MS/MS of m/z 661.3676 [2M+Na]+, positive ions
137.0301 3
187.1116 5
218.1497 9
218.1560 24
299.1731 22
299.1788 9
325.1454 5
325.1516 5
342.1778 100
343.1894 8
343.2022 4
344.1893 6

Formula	C17H25N3O3
Fragments	325.1516 C17H22N2NaO3+, 299.1731 C16H24N2NaO2+, 218.1560 C14H20NO+, 187.1116 C13H15O+
Smiles	COc1ccc(C2CCCCCN2CCC(=O)NC(N)=O)cc1
Instrument	Bruker timsTOF Pro 2
Collision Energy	20/40/60 eV combined
Ccs	266.7
